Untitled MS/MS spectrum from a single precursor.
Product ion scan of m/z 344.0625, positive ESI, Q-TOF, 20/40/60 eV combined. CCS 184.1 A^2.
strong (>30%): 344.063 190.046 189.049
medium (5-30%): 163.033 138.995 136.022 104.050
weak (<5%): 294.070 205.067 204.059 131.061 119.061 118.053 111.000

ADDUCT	[M+H]+
NEUTRAL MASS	343.0546
PRECURSOR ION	C17H15ClN3OS+
FORMULA	C17H14ClN3OS
RDBE	12
GROUPS	amide; benzene ring; pyridine; thiazole; aryl chloride
SMILES	c1cncc(-c2csc(C(C)NC(=O)c3ccccc3Cl)n2)c1
